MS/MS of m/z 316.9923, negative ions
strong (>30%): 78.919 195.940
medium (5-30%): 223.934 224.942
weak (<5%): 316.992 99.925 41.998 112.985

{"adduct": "[M-H]-", "formula": "C14H11BrN2O2", "fragments": "224.942 C8H4BrNO2-, 223.934 C8H3BrNO2-, 195.940 C7H3BrNO-, 78.919 Br-", "groups": "lactam, alcohol, benzene ring, pyridine, aryl bromide", "smiles": "C1(=O)Nc2ccc(Br)cc2C1(O)Cc1ccccn1", "instrument": "Orbitrap ID-X, MSn scans merged into one pseudo-MS2", "collision_energy": "merged NCE 20/30/40/60"}
